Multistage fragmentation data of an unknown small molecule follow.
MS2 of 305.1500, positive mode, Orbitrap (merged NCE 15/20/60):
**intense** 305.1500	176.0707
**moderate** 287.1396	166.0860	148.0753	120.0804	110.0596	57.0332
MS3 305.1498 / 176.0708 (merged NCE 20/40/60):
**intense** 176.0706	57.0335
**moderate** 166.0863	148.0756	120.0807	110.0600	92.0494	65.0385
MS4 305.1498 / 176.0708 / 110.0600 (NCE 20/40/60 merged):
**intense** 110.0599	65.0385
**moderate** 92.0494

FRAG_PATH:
C16H21N2O4+, minus C6H11NO2 gives C10H10NO2+, minus C4H2O gives C6H8NO+
What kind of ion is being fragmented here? [M+H]+
Give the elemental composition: C16H20N2O4
Record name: 1-[3-(propionylamino)benzoyl]piperidine-3-carboxylic acid
SMILES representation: CCC(=O)Nc1cccc(C(=O)N2CCCC(C(=O)O)C2)c1
